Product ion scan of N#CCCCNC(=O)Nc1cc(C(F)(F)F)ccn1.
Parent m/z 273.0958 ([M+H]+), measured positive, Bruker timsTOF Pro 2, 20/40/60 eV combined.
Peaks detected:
{"peak_list": [[68.050, 0.05], [75.004, 0.05], [85.076, 0.39], [126.016, 0.26], [146.022, 0.65], [163.048, 1.00], [189.027, 0.37], [273.096, 0.12]]}
CCS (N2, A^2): 155.3
